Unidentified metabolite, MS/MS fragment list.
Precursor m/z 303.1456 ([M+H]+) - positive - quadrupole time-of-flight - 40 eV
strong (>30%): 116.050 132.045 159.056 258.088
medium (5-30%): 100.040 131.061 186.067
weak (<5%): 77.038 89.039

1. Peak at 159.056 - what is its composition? C9H7N2O+
2. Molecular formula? C15H18N4O3
3. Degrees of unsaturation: 9
4. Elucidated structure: CC1OC(=O)NC1c1nc(-c2ccc(CN(C)C)cc2)no1
